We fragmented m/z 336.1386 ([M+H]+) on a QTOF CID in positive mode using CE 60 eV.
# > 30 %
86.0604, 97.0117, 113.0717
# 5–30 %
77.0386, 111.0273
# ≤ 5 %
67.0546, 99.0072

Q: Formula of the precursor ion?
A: C16H22N3O3S+
Q: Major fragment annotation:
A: 113.0717 C5H9N2O+, 111.0273 C6H7S+, 97.0117 C5H5S+, 86.0604 C4H8NO+
Q: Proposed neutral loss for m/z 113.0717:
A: C11H13NO2S
Q: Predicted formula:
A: C16H21N3O3S
Q: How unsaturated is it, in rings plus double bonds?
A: 8
Q: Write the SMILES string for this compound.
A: CC(C)c1nnc(C2COCCN2C(=O)CCc2ccsc2)o1
